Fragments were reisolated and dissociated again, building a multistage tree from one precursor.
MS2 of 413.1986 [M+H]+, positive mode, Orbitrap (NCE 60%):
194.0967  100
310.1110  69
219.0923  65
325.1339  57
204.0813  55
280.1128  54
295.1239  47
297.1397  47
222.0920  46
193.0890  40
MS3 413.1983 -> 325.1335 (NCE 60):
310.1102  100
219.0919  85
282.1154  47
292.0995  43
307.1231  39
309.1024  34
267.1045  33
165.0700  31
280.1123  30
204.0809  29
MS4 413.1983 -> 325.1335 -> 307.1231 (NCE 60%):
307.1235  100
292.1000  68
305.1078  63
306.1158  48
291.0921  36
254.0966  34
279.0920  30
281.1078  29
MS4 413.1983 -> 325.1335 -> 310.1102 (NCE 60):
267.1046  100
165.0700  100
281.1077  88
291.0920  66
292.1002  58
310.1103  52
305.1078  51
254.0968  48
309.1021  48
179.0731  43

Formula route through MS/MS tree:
C25H25N4O2+ -(C3H8N2O)-> C22H17N2O+ -(H2O)-> C22H15N2+
C25H25N4O2+ -(C3H8N2O)-> C22H17N2O+ -(CH3)-> C21H14N2O+
{"formula": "C25H24N4O2", "smiles": "c1cc(C(N)=O)cc2[nH]c(O)c(C(=Nc3cccc(CN(C)C)c3)c3ccccc3)c12"}
